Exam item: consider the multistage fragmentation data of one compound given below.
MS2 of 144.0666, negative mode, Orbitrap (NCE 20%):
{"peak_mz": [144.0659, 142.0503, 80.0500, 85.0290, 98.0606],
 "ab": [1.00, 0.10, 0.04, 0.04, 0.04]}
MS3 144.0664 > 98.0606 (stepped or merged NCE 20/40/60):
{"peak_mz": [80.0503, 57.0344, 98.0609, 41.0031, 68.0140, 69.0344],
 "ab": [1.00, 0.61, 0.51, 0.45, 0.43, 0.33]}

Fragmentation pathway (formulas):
C6H10NO3- -(CH2O2)-> C5H8NO-
What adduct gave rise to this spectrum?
[M-H]-
Formula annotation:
C6H11NO3
Can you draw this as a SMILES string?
CC1(C(=O)O)CC(O)CN1
Structure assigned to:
4-Hydroxy-2-methylpyrrolidine-2-carboxylic acid
